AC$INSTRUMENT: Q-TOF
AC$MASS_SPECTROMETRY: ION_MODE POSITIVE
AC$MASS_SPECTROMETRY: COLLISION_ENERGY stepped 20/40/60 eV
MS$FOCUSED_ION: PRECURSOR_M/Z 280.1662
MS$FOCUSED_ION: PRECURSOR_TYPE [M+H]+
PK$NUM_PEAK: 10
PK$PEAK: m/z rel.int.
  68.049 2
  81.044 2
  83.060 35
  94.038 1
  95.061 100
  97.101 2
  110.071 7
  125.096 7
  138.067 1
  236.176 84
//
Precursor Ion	C14H22N3O3+
Neutral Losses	CO2 (carbon dioxide) to 236.176
Formula	C14H21N3O3
Rdbe	6
Smiles	Cn1nccc1C(NC(=O)C1CC1C(C)(C)C)C(=O)O
